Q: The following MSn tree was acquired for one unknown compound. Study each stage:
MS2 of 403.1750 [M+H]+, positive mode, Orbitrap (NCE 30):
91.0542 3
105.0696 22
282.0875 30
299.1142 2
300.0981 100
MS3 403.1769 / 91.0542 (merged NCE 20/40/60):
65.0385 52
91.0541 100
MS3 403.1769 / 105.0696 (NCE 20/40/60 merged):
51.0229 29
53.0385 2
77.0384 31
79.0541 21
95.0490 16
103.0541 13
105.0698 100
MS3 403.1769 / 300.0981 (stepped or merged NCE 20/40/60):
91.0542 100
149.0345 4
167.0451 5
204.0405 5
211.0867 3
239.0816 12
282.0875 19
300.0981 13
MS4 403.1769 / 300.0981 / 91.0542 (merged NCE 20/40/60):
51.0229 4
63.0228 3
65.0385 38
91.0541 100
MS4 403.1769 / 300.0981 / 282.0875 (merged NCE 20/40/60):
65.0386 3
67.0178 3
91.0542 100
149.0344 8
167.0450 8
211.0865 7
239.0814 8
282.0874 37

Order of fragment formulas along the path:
C23H23N4O3+, minus C16H16N4O3 gives C7H7+
C23H23N4O3+, minus C15H14N4O3 gives C8H9+
FORMULA: C23H22N4O3
SMILES: CC(NC(=O)c1cn(C)c2c(=O)n(Cc3ccccc3)c(=O)[nH]c12)c1ccccc1
